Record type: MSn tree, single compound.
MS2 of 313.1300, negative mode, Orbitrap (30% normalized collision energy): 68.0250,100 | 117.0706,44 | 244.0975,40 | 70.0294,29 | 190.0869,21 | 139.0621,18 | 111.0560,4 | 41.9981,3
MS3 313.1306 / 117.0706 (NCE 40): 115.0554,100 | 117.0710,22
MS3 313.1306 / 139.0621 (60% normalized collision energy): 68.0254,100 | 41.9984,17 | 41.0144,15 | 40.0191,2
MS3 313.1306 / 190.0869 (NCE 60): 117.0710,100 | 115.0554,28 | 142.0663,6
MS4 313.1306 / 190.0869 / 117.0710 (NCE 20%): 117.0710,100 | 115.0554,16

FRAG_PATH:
C16H17N4O3-, minus C7H8N4O3 gives C9H9-
C16H17N4O3-, minus C11H10O2 gives C5H7N4O-
C16H17N4O3-, minus C5H5N3O gives C11H12NO2-, minus C2H3NO2 gives C9H9-
1. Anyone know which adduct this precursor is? [M-H]-
2. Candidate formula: C16H18N4O3
3. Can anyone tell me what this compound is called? rac-(3R,4S)-4-phenyl-1-[3-(1H-1,2,3-triazol-1-yl)propanoyl]pyrrolidine-3-carboxylic acid
4. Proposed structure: O=C(O)C1CN(C(=O)CCn2ccnn2)CC1c1ccccc1
